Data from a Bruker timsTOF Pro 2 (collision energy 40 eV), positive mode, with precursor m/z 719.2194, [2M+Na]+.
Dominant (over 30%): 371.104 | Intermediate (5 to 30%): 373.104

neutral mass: 348.1144
formula: C17H20N2O4S
